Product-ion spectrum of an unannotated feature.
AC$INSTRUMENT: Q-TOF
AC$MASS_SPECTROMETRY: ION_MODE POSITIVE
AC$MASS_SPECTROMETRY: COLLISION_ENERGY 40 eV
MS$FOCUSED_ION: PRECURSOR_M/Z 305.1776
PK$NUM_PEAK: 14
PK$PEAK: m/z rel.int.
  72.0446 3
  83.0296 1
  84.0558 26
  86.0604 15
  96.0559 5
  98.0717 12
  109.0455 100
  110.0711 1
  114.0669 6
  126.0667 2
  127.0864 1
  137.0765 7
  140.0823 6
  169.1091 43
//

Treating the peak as [M+H]+ leaves a neutral of 305.1776 - 1.0073 = 304.1703 Da.
18 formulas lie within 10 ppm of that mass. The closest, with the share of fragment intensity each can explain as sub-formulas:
C16H21FN4O +1.3 ppm, 99%
C13H22F2N4O2 -2.5 ppm, 99%
C13H25FN4OS -9.8 ppm, 99%
While C16H21FN4O and C13H22F2N4O2 explain an equal share of the peaks, the assignment goes to C16H21FN4O (+1.3 ppm, RDBE 8).
Explaining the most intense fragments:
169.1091 C7H13N4O+, loss of C9H9F
109.0455 C7H6F+, loss of C9H16N4O; fluorobenzyl
98.0717 C4H8N3+, loss of C12H14FNO
86.0604 C4H8NO+, loss of C12H14FN3
84.0558 C3H6N3+, loss of C13H16FNO
The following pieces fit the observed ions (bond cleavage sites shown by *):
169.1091 *N1CCOC(c2nncn2C)C1
109.0455 *C(*)c1ccc(F)cc1
98.0717 *C(*)c1nncn1C
86.0604 *C1CN(*)CCO1
Verdict: CCC(c1ccc(F)cc1)N1CCOC(c2nncn2C)C1 (formula C16H21FN4O).
